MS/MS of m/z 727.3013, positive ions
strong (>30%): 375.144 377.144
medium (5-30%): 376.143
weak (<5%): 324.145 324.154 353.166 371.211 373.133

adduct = [2M+Na]+
formula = C18H25ClN2O3
fragments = 375.144 C18H25ClN2NaO3+
instrument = Bruker timsTOF Pro 2
collision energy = 40 eV
ccs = 254.5
